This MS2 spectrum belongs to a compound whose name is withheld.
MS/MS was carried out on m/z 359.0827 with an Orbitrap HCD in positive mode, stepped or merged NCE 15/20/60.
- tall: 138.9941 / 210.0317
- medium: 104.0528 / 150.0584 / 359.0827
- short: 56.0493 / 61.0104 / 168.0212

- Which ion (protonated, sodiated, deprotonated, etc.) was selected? [M+H]+
- Exact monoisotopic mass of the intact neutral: 358.0754
- Precursor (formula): C15H20ClN2O4S+
- Annotate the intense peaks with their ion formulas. 210.0317 C10H9ClNO2+, 168.0212 C8H7ClNO+, 150.0584 C5H12NO2S+, 138.9941 C7H4ClO+, 104.0528 C4H10NS+, 61.0104 C2H5S+, 56.0493 C3H6N+
- Composition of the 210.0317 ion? C10H9ClNO2+
- Which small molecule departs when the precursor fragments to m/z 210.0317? C5H11NO2S
- MolecularFormula: C15H19ClN2O4S
- What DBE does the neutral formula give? 7
- What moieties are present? carboxylic acid; amide; thioether; benzene ring; aryl chloride
- Please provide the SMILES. CSCCC(NC(=O)CCNC(=O)c1ccc(Cl)cc1)C(=O)O
